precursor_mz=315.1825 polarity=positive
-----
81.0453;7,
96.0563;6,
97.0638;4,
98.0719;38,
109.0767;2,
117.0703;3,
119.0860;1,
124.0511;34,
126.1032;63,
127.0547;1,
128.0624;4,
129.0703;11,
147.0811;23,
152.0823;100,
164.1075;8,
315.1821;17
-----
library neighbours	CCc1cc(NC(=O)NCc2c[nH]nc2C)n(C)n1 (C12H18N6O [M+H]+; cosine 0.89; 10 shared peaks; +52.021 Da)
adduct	[M+H]+
neutral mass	314.1743
formula	C17H22N4O2
rdbe	9
smiles	CCn1ncc(C)c1NC(=O)NC1c2ccccc2CCC1O
name	rac-3-(1-ethyl-4-methyl-1H-pyrazol-5-yl)-1-[(1R,2S)-2-hydroxy-1,2,3,4-tetrahydronaphthalen-1-yl]urea
instrument	Bruker timsTOF Pro 2
collision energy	20/40/60 eV combined
ccs	176.9
